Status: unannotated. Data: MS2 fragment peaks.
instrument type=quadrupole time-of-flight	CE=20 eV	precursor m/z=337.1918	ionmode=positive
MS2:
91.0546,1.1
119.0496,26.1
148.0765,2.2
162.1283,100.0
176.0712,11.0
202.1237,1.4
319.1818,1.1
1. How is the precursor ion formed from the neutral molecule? [M+H]+
2. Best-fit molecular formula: C21H24N2O2
3. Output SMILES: C(=O)(NCC(=O)N1CCC(c2ccccc2)CC1)c1ccccc1C
